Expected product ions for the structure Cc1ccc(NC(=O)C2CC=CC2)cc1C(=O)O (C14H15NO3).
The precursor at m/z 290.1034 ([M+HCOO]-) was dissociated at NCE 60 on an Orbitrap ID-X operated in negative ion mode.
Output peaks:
200.1070 26
110.0605 58 C6H8NO-
106.0656 34 C7H8N-
65.0392 2 C5H5-
44.9977 8 CHO2-
41.9981 100 CNO-
